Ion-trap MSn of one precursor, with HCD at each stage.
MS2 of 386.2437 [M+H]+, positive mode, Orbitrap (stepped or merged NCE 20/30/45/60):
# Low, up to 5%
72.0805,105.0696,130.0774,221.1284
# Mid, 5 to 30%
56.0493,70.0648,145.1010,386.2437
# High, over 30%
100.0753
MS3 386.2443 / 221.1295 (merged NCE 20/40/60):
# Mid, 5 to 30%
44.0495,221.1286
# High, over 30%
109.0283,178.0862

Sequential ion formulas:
C22H32N3O3+, minus C10H15NO gives C12H17N2O2+
{"formula": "C22H31N3O3", "smiles": "N1(C(=O)C2(c3cc(C)cc(C)c3)CC2)CCN(C(=O)CN2CCOCC2)CC1"}
